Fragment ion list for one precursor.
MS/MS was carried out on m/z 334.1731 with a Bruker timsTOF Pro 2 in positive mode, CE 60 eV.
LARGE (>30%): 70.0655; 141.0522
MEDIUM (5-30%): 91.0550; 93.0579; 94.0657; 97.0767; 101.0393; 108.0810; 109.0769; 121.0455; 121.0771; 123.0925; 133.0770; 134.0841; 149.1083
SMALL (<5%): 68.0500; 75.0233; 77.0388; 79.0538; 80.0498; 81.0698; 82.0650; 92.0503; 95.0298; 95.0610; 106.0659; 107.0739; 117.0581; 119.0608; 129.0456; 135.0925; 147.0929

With [M+H]+ as the ion type, we get M = 334.1731 - 1.0073 = 333.1658.
How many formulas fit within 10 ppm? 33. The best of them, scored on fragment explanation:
C13H19N9O2 -1.0 ppm, 100%
C18H21F2N3O +1.7 ppm, 100%
C15H22F3N3O2 -1.8 ppm, 100%
Same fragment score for C18H21F2N3O and C13H19N9O2; reported formula C18H21F2N3O (error +1.7 ppm, RDBE 9).
Assign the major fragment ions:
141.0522 C8H7F2+, loss of C10H15N3O
134.0841 C8H10N2+, loss of C10H12F2NO
119.0608 C7H7N2+, loss of C11H15F2NO
108.0810 C7H10N+, loss of C11H12F2N2O
97.0767 C5H9N2+, loss of C13H13F2NO
70.0655 C4H8N+, loss of C14H14F2N2O; pyrrolinium (proline/pyrrolidine immonium)
68.0500 C4H6N+, loss of C14H16F2N2O
Fragmentation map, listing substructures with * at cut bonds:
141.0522 *Cc1cc(F)c(C)cc1F
134.0841 *CCC(*)c1c(C)n[nH]c1C
119.0608 *CC(*)c1c(C)n[nH]c1C
97.0767 *c1c(C)n[nH]c1C
Taken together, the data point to Cc1cc(F)c(CC(=O)N2CCCC2c2c(C)n[nH]c2C)cc1F (C18H21F2N3O).
